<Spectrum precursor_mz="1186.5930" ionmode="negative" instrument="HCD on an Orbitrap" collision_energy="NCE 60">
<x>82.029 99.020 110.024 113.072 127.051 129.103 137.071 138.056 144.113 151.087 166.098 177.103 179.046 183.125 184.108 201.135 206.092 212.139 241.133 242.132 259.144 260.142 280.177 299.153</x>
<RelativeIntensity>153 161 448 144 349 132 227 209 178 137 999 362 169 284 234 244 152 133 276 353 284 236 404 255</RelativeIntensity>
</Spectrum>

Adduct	[M-H]-
Formula	C54H85N13O15S
Name	Eledoisin
Smiles	O=C(NC(CC(=O)O)C(=O)NC(C)C(=O)NC(Cc1ccccc1)C(=O)NC(C(=O)NCC(=O)NC(CC(C)C)C(=O)NC(CCSC)C(N)=O)C(C)CC)C(CCCCN)NC(=O)C(CO)NC(=O)C1CCCN1C(=O)C1CCC(=O)N1
